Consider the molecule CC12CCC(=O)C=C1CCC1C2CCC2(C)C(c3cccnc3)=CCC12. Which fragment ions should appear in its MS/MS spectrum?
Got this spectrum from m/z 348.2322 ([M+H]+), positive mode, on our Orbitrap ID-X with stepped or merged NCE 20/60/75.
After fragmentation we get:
348.2324(100%)
332.2009(10%)
184.1123(5%)
170.0966(10%)
158.0965(43%)
157.0887(46%)
156.0808(85%)
143.0730(5%)
